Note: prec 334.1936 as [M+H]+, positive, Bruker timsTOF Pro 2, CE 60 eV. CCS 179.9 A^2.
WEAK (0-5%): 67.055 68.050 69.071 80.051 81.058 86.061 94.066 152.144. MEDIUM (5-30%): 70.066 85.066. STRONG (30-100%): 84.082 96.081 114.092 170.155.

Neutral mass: 333.1853
Identify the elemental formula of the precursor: C18H25FN3O2+
Interpreted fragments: 170.155 C10H20NO+, 152.144 C10H18N+, 114.092 C6H12NO+, 96.081 C6H10N+, 85.066 C5H9O+, 84.082 C5H10N+, 70.066 C4H8N+, 69.071 C5H9+
Formula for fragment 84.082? C5H10N+
Neutral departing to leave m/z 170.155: C8H5FN2O
Do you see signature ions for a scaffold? 84.082 = tetrahydropyridinium (piperidine type)
Composition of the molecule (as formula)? C18H24FN3O2
Total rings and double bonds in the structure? 8
Which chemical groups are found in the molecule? alcohol, tertiary amine, benzene ring, piperidine, aryl fluoride
Report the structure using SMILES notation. c1cccc(F)c1-c1nnc(C2CCCCN2CCC(C)(C)O)o1
Molecule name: 4-{2-[5-(2-fluorophenyl)-1,3,4-oxadiazol-2-yl]piperidin-1-yl}-2-methylbutan-2-ol
